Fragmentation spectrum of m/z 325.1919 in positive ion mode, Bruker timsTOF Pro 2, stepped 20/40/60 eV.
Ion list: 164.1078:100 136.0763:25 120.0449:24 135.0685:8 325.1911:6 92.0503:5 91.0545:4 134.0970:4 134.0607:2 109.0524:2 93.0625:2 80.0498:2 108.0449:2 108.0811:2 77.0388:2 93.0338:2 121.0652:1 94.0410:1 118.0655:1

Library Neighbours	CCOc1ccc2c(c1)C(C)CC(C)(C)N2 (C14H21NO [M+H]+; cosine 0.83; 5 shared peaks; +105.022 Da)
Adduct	[M+H]+
Formula	C20H24N2O2
Fragments	164.1078 C10H14NO+, 136.0763 C8H10NO+, 135.0685 C8H9NO+, 134.0970 C9H12N+, 120.0449 C7H6NO+, 92.0503 C6H6N+, 91.0545 C7H7+
Diagnostic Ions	91.0545 = benzyl/tropylium
Smiles	CCOc1ccccc1NC(C)C(=O)N1CCc2ccccc2C1
